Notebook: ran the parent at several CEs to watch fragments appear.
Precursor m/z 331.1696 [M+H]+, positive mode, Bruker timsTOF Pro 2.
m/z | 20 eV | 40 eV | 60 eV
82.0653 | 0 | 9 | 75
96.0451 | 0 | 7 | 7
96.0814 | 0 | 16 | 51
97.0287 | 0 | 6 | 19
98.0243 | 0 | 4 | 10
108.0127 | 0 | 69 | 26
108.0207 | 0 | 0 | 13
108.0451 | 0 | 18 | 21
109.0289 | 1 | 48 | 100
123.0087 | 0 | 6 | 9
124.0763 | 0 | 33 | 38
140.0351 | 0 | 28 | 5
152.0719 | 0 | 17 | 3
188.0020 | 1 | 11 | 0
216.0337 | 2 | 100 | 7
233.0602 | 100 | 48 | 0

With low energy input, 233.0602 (C8H13N2O4S+) is the prominent product ion; with high energy input, 109.0289 (C6H5O2+) is.
Neutral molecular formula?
C15H26N2O4S
Compound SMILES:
S(=O)(=O)(c1cc(C(=O)NC(CC)(CC)CC)c(C)o1)N(C)C
